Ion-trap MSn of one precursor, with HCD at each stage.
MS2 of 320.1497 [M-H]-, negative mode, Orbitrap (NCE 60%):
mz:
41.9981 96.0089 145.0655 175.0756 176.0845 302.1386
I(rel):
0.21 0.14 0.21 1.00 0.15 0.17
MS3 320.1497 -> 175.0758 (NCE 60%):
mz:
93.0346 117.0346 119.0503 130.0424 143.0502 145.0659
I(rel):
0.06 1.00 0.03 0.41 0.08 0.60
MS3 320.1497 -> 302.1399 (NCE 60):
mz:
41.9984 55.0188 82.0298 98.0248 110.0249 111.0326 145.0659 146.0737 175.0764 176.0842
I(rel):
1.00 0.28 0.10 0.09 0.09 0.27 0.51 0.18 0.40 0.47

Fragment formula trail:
C17H22NO5- -(C6H11NO3)-> C11H11O2-
C17H22NO5- -(H2O)-> C17H20NO4-
Formula: C17H23NO5
Smiles: COc1ccc(C2(CNC(=O)CCC(=O)O)CCOCC2)cc1
Name: 4-({[4-(4-methoxyphenyl)tetrahydro-2H-pyran-4-yl]methyl}amino)-4-oxobutanoic acid
